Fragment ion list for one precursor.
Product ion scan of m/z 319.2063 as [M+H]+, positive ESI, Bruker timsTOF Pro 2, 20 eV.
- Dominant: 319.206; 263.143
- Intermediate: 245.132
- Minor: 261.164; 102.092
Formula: C15H30N2O3S
Rdbe: 2
Smiles: CC1(C)CC(NCC2CCCC2NS(C)(=O)=O)C(C)(C)O1
Name: N-(2-{[(2,2,5,5-tetramethyloxolan-3-yl)amino]methyl}cyclopentyl)methanesulfonamide
